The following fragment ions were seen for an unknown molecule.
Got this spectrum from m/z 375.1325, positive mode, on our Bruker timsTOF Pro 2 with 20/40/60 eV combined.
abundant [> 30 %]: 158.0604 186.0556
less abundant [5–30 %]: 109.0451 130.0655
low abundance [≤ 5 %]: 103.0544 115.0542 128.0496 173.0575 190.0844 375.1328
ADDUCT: [M+H]+
FORMULA: C20H17F3N2O2
SMILES: O=C(Cc1cc2ccccc2[nH]c1=O)NC(CC(F)(F)F)c1ccccc1
NAME: 2-(2-oxo-1,2-dihydroquinolin-3-yl)-N-(3,3,3-trifluoro-1-phenylpropyl)acetamide
